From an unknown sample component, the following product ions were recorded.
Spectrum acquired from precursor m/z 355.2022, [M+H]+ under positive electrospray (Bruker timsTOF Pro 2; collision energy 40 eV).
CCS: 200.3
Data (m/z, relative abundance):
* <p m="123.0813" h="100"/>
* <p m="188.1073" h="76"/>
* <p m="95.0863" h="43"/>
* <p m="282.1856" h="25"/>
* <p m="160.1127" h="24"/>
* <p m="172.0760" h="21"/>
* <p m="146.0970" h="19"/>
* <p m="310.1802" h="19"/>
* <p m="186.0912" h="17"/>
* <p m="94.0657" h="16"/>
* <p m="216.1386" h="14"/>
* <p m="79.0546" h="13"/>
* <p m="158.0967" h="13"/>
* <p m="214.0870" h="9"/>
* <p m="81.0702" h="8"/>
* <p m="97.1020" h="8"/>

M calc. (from [M+H]+): 355.2022 - 1.0073 = 354.1949 Da
The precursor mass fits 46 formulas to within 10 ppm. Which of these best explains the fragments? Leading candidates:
C21H26N2O3 +1.6 ppm, 100%
C15H27N6O2P +4.6 ppm, 98%
C14H23FN8O2 +6.0 ppm, 98%
C17H22N8O +9.2 ppm, 100%
Candidates C21H26N2O3 and C17H22N8O share identical fragment coverage; final call C21H26N2O3 (+1.6 ppm, RDBE 10).
Peak-by-peak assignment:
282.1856 C19H24NO+, loss of C2H3NO2
188.1073 C12H14NO+, loss of C9H13NO2
172.0760 C11H10NO+, loss of C10H17NO2
160.1127 C11H14N+, loss of C10H13NO3
146.0970 C10H12N+, loss of C11H15NO3
123.0813 C8H11O+, loss of C13H16N2O2
95.0863 C7H11+, loss of C14H16N2O3
Interpreted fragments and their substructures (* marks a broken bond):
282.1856 *CCC(*)(CC)c1ccc(NC(=O)C2C3CCCCC32)cc1
123.0813 *C(=O)C1C2CCCCC21
95.0863 *C1C2CCCCC12
Best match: N-[4-(3-ethyl-2,6-dioxopiperidin-3-yl)phenyl]bicyclo[4.1.0]heptane-7-carboxamide (C21H26N2O3), SMILES CCC1(c2ccc(NC(=O)C3C4CCCCC43)cc2)CCC(=O)NC1=O
